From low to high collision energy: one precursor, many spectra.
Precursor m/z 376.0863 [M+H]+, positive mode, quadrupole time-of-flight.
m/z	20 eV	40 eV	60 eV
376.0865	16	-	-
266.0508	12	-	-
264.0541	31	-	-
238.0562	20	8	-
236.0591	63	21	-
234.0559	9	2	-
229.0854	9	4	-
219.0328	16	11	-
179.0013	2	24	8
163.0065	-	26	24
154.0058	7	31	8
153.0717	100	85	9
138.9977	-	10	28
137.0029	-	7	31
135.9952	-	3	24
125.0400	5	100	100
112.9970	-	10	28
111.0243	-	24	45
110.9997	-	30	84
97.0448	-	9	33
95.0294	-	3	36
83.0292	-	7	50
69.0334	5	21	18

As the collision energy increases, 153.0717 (C9H10FO+) gives way to 125.0400 (C7H6FO+) as the dominant ion.
Q: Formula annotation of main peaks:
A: 153.0717 C9H10FO+, 125.0400 C7H6FO+, 111.0243 C6H4FO+, 110.9997 C6H4Cl+, 97.0448 C6H6F+, 95.0294 C6H4F+, 83.0292 C5H4F+, 69.0334 C4H5O+
Q: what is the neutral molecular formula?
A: C18H15ClFN3O3
Q: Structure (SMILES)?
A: CCC(Oc1ccccc1F)C(=O)Nc1nonc1-c1ccc(Cl)cc1
